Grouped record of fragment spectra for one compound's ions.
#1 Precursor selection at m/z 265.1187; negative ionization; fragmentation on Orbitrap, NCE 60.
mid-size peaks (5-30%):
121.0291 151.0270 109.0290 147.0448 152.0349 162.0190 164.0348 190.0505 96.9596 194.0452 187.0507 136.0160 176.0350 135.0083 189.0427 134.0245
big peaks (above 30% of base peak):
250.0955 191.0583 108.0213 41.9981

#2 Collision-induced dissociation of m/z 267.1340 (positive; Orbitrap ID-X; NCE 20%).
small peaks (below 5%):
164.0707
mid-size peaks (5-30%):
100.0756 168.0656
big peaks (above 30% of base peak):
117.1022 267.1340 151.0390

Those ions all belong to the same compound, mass 266.1260 from 265.1187 as [M-H]-, 266.1267 from 267.1340 as [M+H]+.
Formula	C13H18N2O4
Fragments	from the [M+H]+ precursor, 168.0656 C8H10NO3+, 151.0390 C8H7O3+, 117.1022 C5H13N2O+, 100.0756 C5H10NO+
Smiles	COc1ccc(O)c(C(=O)NCC2CNCCO2)c1
